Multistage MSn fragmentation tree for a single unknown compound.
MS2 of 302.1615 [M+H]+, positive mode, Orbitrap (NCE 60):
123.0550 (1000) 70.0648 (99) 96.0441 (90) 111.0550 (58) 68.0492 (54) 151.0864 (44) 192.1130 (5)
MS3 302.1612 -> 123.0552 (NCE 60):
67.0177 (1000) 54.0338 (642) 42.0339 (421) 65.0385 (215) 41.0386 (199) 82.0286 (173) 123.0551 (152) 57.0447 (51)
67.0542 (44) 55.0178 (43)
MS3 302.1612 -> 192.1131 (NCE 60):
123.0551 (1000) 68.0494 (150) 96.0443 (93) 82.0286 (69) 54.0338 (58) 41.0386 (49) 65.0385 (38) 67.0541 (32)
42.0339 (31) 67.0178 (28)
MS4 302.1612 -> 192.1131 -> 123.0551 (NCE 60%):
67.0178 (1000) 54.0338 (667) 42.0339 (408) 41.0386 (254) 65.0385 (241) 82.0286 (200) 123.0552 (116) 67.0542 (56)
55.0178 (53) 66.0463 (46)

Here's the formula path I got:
C15H20N5O2+ -(C9H13N3O)-> C6H7N2O+
C15H20N5O2+ -(C5H6N2O)-> C10H14N3O+ -(C4H7N)-> C6H7N2O+
1. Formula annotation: C15H19N5O2
2. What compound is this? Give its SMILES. Cc1ccc(OC2CCN(C(=O)c3c(C)n[nH]c3C)C2)nn1
